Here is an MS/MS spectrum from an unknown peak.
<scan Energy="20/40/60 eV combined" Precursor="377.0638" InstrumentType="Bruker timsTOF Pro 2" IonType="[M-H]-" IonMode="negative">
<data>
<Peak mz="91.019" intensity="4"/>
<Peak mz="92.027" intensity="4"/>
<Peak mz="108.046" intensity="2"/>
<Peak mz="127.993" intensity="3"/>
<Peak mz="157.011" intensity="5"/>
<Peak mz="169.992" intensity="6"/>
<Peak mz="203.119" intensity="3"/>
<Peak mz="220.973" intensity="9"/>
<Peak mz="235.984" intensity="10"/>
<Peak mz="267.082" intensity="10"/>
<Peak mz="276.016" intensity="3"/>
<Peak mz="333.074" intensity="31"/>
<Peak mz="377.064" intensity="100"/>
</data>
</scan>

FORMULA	C14H16F2N2O6S
SMILES	O=C(O)CN1CCC(NS(=O)(=O)c2ccc3c(c2)OC(F)(F)O3)CC1
